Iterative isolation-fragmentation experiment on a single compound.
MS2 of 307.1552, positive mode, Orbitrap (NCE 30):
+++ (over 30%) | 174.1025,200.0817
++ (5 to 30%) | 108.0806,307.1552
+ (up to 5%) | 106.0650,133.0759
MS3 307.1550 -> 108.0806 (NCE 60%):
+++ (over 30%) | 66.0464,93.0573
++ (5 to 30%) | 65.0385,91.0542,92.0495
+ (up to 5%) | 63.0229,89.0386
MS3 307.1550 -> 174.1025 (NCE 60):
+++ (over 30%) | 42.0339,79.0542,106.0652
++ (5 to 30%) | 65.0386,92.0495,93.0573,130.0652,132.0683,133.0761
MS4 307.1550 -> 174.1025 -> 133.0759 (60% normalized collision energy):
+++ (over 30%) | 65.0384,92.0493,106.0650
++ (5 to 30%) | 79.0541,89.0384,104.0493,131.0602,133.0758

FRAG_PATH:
C18H19N4O+ -(C11H9N3O)-> C7H10N+
C18H19N4O+ -(C8H7NO)-> C10H12N3+ -(C2H3N)-> C8H9N2+
Adduct: [M+H]+
Formula: C18H18N4O
Smiles: Cc1ccc(NC(=O)Nc2cc(C)nn2-c2ccccc2)cc1
